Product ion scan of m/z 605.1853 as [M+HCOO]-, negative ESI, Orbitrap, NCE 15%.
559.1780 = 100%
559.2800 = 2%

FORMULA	C30H26F2N4O5
FRAGMENTS	559.1780 C30H25F2N4O5-
NEUTRAL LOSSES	CH2O2 (formic acid from the adduct) to 559.1780
CLASS	Anilides
SMILES	CCOc1cn(-c2ccc(F)cc2C)nc1C(=O)Nc1ccc(Oc2ccnc3cc(OC)c(OC)cc23)c(F)c1
